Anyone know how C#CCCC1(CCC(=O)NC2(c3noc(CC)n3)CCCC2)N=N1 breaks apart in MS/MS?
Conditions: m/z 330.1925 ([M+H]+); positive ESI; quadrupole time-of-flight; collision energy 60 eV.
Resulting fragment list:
**30-100%** 67.0544 [C5H7+], 77.0386 [C6H5+], 84.0806 [C5H10N+], 91.0544 [C7H7+], 109.0762 [C6H9N2+]
**5-30%** 65.0386 [C5H5+], 79.0544 [C6H7+], 80.0496 [C5H6N+], 82.0650 [C5H8N+], 92.0493 [C6H6N+], 94.0657 [C6H8N+], 165.1031 [C9H13N2O+]
